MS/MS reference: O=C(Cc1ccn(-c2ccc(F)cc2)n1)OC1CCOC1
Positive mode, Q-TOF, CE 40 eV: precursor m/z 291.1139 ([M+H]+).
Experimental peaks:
71.049   95 (C4H7O+)
135.048   62
148.056   97
175.067   1000 (C10H8FN2+)
CCS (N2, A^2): 163.5
